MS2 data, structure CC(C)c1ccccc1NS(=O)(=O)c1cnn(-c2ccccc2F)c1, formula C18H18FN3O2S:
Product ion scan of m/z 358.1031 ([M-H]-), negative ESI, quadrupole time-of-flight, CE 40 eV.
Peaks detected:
High: 141.0458 [C9H5N2-]	159.0363 [C9H4FN2-]
Mid: 161.0520 [C9H6FN2-]
Low: 95.0305 [C6H4F-]	134.0418	140.0382 [C9H4N2-]	231.0929	235.1231	247.1258	267.1306
CCS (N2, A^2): 185.5
